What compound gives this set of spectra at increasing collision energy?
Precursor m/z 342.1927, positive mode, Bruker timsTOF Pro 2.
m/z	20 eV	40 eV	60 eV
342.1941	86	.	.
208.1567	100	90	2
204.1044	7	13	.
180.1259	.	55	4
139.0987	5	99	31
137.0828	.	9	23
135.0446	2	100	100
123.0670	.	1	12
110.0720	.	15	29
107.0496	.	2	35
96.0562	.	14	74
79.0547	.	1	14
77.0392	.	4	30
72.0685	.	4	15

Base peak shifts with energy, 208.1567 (C10H18N5+) first, then 135.0446 (C8H7O2+) at the top of the ramp.
Question: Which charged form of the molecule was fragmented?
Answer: [M+H]+
Question: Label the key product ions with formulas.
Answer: 208.1567 C10H18N5+, 204.1044 C12H14NO2+, 180.1259 C8H14N5+, 139.0987 C6H11N4+, 137.0828 C6H9N4+, 135.0446 C8H7O2+, 123.0670 C5H7N4+, 110.0720 C5H8N3+
Question: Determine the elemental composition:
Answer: C18H23N5O2
Question: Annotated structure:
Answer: Cc1ccc(C(=O)N2CCC(N(C)Cc3nccc(N)n3)C2)c(O)c1
